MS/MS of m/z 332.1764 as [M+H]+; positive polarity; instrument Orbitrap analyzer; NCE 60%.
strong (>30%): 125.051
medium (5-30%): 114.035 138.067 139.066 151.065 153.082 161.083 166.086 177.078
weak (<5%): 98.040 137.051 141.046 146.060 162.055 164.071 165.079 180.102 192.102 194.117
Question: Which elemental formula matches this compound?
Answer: C18H22FN3O2
Question: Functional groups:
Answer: methoxy, aniline nitrogen, benzene ring, pyridine, aryl fluoride
Question: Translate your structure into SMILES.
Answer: COc1cc(OC)cc(N2CCCN(c3cccc(F)n3)CC2)c1
